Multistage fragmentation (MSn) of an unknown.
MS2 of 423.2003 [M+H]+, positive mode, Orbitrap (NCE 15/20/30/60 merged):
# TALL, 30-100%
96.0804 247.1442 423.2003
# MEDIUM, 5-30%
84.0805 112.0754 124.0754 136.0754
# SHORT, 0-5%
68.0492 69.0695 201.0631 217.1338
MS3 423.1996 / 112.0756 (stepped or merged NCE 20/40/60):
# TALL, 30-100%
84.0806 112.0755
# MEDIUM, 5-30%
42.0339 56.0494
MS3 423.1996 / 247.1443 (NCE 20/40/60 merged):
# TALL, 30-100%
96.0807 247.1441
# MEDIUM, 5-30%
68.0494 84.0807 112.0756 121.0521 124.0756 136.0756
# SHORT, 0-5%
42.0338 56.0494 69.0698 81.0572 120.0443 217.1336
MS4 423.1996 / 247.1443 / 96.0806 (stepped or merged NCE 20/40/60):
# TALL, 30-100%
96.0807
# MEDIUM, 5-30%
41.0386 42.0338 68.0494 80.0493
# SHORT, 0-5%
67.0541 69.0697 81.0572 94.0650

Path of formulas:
C21H26F3N4O2+, minus C15H16F3N3O gives C6H10NO+
C21H26F3N4O2+, minus C7H7F3N2 gives C14H19N2O2+, minus C8H9NO2 gives C6H10N+
1. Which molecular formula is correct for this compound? C21H25F3N4O2
2. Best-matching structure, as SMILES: COc1ccccc1NC(=O)CN1CCCC(N(C)c2ncccc2C(F)(F)F)C1
3. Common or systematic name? N-(2-methoxyphenyl)-2-(3-{methyl[3-(trifluoromethyl)pyridin-2-yl]amino}piperidin-1-yl)acetamide
